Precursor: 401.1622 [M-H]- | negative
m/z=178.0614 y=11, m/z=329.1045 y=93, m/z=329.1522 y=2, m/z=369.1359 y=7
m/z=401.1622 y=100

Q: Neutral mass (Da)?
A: 402.1703
Q: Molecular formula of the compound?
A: C20H23FN4O4
Q: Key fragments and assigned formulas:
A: 369.1359 C19H18FN4O3-, 178.0614 C8H8N3O2-
Q: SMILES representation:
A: c1(F)cc(NC(=O)c2cc3c(=O)n(C)c(=O)n(C)c3n2CCCOC)ccc1C
Q: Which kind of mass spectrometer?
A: Orbitrap ID-X
Q: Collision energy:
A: NCE 20
